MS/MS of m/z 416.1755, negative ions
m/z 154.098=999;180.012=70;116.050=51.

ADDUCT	[M-H]-
CANDIDATE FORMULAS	C20H27N5O3S (-1.6 ppm), C15H30F3N5OS2 (-3.9 ppm), C17H25F6N3O2 (-5.6 ppm); 118 CHNOPSFCl formulas within 10 ppm
FORMULA	C20H27N5O3S
PRECURSOR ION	C20H26N5O3S-
SMILES	CCN(CC)Cc1nc(C2(NS(=O)(=O)c3cc(C#N)ccc3C)CCCC2)no1
INSTRUMENT	Bruker timsTOF Pro 2
COLLISION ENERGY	20/40/60 eV combined
CCS	194.9
